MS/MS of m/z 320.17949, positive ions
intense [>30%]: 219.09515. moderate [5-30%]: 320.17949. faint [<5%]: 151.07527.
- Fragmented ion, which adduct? [M+H]+
- Exact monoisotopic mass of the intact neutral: 319.1718
- Formula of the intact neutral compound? C17H25N3OS
- Formula, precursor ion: C17H26N3OS+
- Unsaturation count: 7
- Any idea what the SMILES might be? CCCCC(=O)NC(=S)Nc1ccccc1N1CCCCC1
- Instrument: Orbitrap ID-X
- CE: NCE 20
